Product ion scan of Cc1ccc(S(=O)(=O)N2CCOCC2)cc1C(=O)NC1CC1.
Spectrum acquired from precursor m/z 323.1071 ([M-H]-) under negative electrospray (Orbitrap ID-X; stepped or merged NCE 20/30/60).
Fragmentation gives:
- 150.0223 | 100 = C4H8NO3S-
- 323.1066 | 81 = C15H19N2O4S-
- 64.9697 | 40 = HO2S-
- 63.9619 | 32 = O2S-
- 240.0693 | 31 = C11H14NO3S-
- 238.0536 | 6 = C11H12NO3S-
- 279.0802 | 4 = C13H15N2O3S-
- 82.0293 | 3 = C4H4NO-
